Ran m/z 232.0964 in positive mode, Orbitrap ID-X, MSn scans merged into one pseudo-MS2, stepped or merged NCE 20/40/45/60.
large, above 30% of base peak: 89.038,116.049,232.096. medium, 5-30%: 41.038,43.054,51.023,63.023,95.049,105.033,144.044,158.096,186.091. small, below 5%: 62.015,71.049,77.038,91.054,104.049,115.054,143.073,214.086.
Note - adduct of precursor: [M+H]+. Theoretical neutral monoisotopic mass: 231.0895. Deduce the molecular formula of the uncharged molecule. C13H13NO3. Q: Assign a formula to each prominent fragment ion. 186.091 C12H12NO+, 158.096 C11H12N+, 144.044 C9H6NO+, 116.049 C8H6N+, 43.054 C3H7+. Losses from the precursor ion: CH2O2 (formic acid (or H2O + CO)) to 186.091. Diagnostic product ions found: 77.038 = phenyl. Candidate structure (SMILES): c1(-c2ccccc2)nc(C(=O)O)c(C(C)C)o1. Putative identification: 2-phenyl-5-(propan-2-yl)-1,3-oxazole-4-carboxylic acid.
